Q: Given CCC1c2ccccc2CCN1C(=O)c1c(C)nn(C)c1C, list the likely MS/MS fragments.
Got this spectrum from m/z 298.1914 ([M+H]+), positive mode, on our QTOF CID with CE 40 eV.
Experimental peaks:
Tall, >30%: 137.072 | Medium, 5-30%: 91.055 / 117.070 / 130.078 / 145.102 | Short, <5%: 105.070 / 143.086 / 188.108
